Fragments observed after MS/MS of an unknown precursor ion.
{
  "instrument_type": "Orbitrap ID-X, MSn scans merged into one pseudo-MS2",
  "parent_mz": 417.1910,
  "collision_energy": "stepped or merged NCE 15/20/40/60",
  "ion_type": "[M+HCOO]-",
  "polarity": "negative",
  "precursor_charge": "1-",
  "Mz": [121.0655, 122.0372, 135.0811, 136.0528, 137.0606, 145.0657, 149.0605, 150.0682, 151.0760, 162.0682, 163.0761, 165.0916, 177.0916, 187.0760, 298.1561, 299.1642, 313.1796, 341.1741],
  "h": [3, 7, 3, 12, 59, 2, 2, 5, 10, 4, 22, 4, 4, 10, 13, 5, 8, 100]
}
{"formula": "C22H28O5", "name": "meprednisone", "smiles": "CC1CC2C3CCC4=CC(=O)C=CC4(C)C3C(=O)CC2(C)C1(O)C(=O)CO"}
